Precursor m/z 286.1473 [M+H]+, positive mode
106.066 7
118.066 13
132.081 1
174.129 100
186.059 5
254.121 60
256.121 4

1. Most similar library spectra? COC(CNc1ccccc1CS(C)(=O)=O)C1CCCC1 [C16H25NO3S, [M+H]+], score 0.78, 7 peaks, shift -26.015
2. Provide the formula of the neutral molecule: C14H23NO3S
3. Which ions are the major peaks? 254.121 C13H20NO2S+, 186.059 C8H12NO2S+, 174.129 C12H16N+, 118.066 C8H8N+, 106.066 C7H8N+
4. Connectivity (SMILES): CCC(C)(CNc1ccccc1CS(C)(=O)=O)OC
5. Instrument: Bruker timsTOF Pro 2
6. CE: 20 eV
7. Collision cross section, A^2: 164.4
